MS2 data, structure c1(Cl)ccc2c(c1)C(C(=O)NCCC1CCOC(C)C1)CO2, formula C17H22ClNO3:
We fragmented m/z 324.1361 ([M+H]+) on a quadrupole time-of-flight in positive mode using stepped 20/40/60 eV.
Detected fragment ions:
| m/z | rel. int. |
|---|---|
| 67.0545 | 211 |
| 81.0702 | 139 |
| 109.1020 | 999 |
| 125.0161 | 746 |
| 153.0110 | 612 |
| 165.0111 | 105 |
| 198.0323 | 225 |
| 210.0325 | 173 |
| 294.1254 | 106 |
| 306.1249 | 213 |
| 324.1362 | 354 |
